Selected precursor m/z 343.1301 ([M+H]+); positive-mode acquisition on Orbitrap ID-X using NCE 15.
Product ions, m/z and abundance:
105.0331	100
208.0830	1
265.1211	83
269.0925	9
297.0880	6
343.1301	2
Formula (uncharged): C18H18N2O5. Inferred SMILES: CCOC(=O)C(Cc1ccc([N+](=O)[O-])cc1)NC(=O)c1ccccc1.
